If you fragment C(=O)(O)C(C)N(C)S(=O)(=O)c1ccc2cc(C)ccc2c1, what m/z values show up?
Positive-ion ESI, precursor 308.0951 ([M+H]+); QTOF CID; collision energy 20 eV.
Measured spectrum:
ion at 262.090, 100 (C14H16NO2S+)
ion at 205.032, 90 (C11H9O2S+)
ion at 169.077, 19
ion at 141.070, 61 (C11H9+)
Collision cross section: 167.5
